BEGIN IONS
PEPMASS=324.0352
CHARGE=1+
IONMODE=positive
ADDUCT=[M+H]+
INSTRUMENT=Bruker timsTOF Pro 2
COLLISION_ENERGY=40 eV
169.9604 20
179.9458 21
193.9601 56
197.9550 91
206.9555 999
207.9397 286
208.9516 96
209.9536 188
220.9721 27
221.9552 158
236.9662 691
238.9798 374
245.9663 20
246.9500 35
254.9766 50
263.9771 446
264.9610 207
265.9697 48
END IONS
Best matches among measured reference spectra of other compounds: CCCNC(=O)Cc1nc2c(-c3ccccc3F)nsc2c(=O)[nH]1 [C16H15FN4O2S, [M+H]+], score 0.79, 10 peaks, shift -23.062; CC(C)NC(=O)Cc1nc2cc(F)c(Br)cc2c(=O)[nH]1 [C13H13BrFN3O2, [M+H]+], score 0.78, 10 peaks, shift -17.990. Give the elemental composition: C13H14BrN3O2. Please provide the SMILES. CC(C)NC(=O)Cc1nc2cc(Br)ccc2c(=O)[nH]1.
